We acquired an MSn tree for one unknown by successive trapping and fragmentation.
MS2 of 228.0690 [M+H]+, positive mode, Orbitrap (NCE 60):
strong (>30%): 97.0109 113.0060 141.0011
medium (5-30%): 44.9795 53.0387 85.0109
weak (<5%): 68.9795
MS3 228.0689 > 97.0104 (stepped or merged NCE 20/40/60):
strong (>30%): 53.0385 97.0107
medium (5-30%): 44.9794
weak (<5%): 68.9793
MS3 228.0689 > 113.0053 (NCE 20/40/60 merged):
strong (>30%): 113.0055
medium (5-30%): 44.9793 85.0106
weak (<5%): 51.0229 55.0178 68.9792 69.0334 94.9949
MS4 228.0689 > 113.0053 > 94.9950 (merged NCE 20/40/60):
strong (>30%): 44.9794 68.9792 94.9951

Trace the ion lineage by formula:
C10H14NO3S+ -(C5H9NO3)-> C5H5S+
C10H14NO3S+ -(C5H9NO2)-> C5H5OS+ -(H2O)-> C5H3S+
From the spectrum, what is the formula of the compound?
C10H13NO3S
SMILES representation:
O=C(O)c1ccc(CN2CCOCC2)s1
Which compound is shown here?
5-(morpholin-4-ylmethyl)thiophene-2-carboxylic acid
